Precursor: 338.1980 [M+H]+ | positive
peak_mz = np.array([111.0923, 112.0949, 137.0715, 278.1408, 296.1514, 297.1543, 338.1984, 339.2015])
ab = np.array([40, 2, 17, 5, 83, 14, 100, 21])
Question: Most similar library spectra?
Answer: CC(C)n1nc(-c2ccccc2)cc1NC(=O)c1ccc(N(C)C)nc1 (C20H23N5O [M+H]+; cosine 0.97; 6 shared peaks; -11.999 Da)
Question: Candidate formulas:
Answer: C19H23N5O (+1.4 ppm), C11H27N7O3S (+3.3 ppm), C17H28N3O2P (-3.5 ppm), C16H29F2NO2S (+6.0 ppm), C16H33ClNO2P (-9.0 ppm); 24 CHNOPSFCl formulas within 10 ppm
Question: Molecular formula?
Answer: C19H23N5O
Question: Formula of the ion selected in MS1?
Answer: C19H24N5O+
Question: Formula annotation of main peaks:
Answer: 296.1514 C16H18N5O+; 278.1408 C16H16N5+; 137.0715 C7H9N2O+; 111.0923 C6H11N2+
Question: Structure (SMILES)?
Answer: Cc1nn(C)c(C)c1C(=O)Nc1cc(-c2ccccc2)nn1C(C)C
Question: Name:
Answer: 1,3,5-trimethyl-N-[3-phenyl-1-(propan-2-yl)-1H-pyrazol-5-yl]-1H-pyrazole-4-carboxamide
Question: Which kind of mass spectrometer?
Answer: Bruker timsTOF Pro 2
Question: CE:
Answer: 20 eV
Question: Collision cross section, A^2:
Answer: 190.7
